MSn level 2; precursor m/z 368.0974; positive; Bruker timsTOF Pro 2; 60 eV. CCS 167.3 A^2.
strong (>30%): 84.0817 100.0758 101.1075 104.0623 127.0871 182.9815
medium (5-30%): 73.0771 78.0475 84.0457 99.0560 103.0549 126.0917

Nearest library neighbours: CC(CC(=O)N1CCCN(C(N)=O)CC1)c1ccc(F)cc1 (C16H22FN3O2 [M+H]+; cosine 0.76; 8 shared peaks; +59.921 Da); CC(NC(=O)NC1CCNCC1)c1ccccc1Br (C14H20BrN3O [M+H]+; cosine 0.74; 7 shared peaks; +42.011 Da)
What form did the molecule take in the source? [M+H]+
Formula: C16H22BrN3O2
Any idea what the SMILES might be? C1CN(C(C)=O)CCCN1C(=O)NCc1cc(C)ccc1Br
